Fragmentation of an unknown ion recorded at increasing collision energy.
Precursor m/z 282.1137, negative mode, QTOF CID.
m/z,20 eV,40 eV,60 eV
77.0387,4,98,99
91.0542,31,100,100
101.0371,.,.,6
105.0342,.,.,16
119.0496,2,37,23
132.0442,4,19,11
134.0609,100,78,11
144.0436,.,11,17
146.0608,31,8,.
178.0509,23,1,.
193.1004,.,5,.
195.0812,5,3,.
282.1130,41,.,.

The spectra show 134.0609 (C8H8NO-) as the strongest signal at low energy, with 91.0542 (C7H7-) taking its place at high energy.
adduct	[M-H]-
formula	C17H17NO3
smiles	O=C(O)CN(CCc1ccccc1)C(=O)c1ccccc1
